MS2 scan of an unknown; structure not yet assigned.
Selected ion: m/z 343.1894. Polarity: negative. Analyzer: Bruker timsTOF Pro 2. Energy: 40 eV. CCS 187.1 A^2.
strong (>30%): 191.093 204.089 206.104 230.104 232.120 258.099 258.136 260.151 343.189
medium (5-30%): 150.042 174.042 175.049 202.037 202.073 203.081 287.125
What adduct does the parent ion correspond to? [M-H]-
Molecular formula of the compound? C17H24N6O2
Annotated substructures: amide, aniline nitrogen, pyrrolidine, pyrazole, pyrimidine
Structural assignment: CC(C)(C)n1ncc2c(=O)[nH]c(N3CCCC3C(=O)NC3CC3)nc21
